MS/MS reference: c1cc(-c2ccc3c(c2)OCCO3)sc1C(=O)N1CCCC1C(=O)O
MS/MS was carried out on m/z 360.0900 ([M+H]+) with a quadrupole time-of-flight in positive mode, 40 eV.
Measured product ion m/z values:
Abundant, >30%: 245.028 [C13H9O3S+] | Less abundant, 5-30%: 173.060; 217.033 [C12H9O2S+] | Low abundance, <5%: 246.024 [C12H8NO3S+]
CCS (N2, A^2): 263.2
